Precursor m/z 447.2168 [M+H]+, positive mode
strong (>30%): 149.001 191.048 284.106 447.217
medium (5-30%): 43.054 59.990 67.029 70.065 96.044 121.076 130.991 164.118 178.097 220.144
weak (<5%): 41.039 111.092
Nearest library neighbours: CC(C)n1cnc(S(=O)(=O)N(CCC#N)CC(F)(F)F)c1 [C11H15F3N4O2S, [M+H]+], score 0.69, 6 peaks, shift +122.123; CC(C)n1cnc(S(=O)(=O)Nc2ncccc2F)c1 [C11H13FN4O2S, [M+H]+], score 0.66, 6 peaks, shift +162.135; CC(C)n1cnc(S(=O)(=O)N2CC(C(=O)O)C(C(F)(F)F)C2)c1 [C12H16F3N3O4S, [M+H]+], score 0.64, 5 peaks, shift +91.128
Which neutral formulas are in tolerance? C21H30N6O3S (-1.1 ppm), C29H26N4O (-2.6 ppm), C23H30F4O4 (+3.4 ppm); 83 CHNOPSFCl formulas within 5 ppm
Provide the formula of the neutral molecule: C21H30N6O3S
Annotate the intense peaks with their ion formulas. 284.106 C12H18N3O3S+; 220.144 C12H18N3O+; 191.048 C6H11N2O3S+; 164.118 C9H14N3+; 121.076 C7H9N2+; 96.044 C5H6NO+; 70.065 C4H8N+; 67.029 C3H3N2+
Structural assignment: c1cccc(N2CCN(C(=O)C3CCCN(S(=O)(=O)c4cn(C(C)C)cn4)C3)CC2)n1
Any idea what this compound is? 1-(1-{[1-(PROPAN-2-YL)-1H-IMIDAZOL-4-YL]SULFONYL}PIPERIDINE-3-CARBONYL)-4-(PYRIDIN-2-YL)PIPERAZINE
Instrument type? Orbitrap ID-X, MSn scans merged into one pseudo-MS2
Which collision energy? NCE 20/40/45/60 merged
